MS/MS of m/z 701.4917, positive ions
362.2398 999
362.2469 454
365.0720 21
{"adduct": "[2M+Na]+", "formula": "C18H33N3O3", "instrument": "Bruker timsTOF Pro 2", "collision_energy": "20 eV", "ccs": "280.5"}
